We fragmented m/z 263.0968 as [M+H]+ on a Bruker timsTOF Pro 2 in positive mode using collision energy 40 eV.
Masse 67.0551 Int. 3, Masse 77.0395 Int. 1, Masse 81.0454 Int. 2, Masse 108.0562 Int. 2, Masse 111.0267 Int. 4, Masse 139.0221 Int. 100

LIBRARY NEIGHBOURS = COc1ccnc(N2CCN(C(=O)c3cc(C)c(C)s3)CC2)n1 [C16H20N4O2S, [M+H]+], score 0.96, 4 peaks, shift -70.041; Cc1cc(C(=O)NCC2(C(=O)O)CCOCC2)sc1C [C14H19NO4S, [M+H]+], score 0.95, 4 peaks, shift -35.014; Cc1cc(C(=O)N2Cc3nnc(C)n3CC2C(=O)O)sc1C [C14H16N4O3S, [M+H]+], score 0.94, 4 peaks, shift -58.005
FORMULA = C12H14N4OS
PRECURSOR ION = C12H15N4OS+
NAME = N-[(4-aminopyrimidin-2-yl)methyl]-4,5-dimethylthiophene-2-carboxamide
SMILES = Cc1cc(C(=O)NCc2nccc(N)n2)sc1C
